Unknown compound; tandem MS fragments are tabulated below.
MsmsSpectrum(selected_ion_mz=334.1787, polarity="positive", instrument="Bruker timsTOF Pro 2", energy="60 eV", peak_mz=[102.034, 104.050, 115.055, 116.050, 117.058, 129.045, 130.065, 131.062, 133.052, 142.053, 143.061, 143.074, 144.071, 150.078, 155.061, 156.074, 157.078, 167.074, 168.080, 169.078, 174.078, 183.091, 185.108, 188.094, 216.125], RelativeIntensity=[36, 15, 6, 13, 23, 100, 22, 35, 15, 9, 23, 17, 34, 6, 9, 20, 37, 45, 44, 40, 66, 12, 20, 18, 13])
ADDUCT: [M+H]+
PRECURSOR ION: C18H20N7+
FRAGMENTS: 174.078 C8H8N5+; 169.078 C11H9N2+; 168.080 C12H10N+; 167.074 C12H9N+; 129.045 C8H5N2+
FORMULA: C18H19N7
RDBE: 13
GROUPS: aniline nitrogen; nitrile; benzene ring; piperidine; pyrazole; pyrimidine
SMILES: c1(C#N)ccccc1N1CCCC(Nc2ncnc3c2cnn3C)C1
NAME: 2-[3-({1-methyl-1H-pyrazolo[3,4-d]pyrimidin-4-yl}amino)piperidin-1-yl]benzonitrile
